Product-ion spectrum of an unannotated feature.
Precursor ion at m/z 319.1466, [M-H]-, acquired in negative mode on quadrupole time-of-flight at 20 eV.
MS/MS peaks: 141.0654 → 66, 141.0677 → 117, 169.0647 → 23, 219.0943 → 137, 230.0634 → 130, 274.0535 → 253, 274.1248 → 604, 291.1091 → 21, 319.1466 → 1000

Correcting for [M-H]-, the parent compound comes out at 319.1466 + 1.0073 = 320.1539 Da.
Tolerance 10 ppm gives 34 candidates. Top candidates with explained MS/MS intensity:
C17H21FN2O3 +0.8 ppm, 80%
C10H21FN8OS -1.3 ppm, 80%
C11H22FN6O2P +4.0 ppm, 80%
C20H20N2O2 +4.4 ppm, 80%
C10H18F2N8O2 +5.6 ppm, 80%
Coverage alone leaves C17H21FN2O3 and C20H20N2O2 tied. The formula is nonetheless C17H21FN2O3 (+0.8 ppm, RDBE 8).
Sub-formulas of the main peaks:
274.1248 C16H17FNO2-, loss of formamide (or NH3 + CO) (CH3NO)
219.0943 C12H12FN2O-, loss of C5H8O2
141.0654 C6H9N2O2-, loss of C11H11FO
Observed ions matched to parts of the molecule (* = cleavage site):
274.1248 *C1(O)CCCN(C(=O)C2(c3cccc(F)c3)CCC2)C1
141.0654 *N1CCCC(O)(C(N)=O)C1
This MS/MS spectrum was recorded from C1(O)(C(N)=O)CCCN(C(=O)C2(c3cccc(F)c3)CCC2)C1, which has the formula C17H21FN2O3.
